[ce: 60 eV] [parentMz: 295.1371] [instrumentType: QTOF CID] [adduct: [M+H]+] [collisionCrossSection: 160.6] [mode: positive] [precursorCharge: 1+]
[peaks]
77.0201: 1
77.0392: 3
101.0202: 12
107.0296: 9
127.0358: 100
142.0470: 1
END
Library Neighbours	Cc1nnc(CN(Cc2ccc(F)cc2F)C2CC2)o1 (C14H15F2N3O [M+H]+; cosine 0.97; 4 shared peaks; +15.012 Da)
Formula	C14H16F2N4O
Fragments	127.0358 C7H5F2+; 107.0296 C7H4F+
Smiles	OC1(Cn2ccnn2)CCN(Cc2c(F)cccc2F)C1
Name	1-[(2,6-difluorophenyl)methyl]-3-[(1H-1,2,3-triazol-1-yl)methyl]pyrrolidin-3-ol
